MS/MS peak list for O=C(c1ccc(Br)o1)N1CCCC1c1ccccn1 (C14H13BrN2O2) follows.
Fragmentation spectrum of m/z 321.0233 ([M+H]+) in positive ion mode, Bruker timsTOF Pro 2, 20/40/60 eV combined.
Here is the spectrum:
| m/z | rel. int. | ion |
|---|---|---|
| 116.934 | 8 | C3H2Br+ |
| 117.058 | 100 | C8H7N+ |
| 130.066 | 24 | C9H8N+ |
| 132.081 | 99 | C9H10N+ |
| 172.924 | 31 | C5H2BrO2+ |
| 175.088 | 74 | C10H11N2O+ |
| 321.024 | 58 | C14H14BrN2O2+ |
CCS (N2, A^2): 161.4
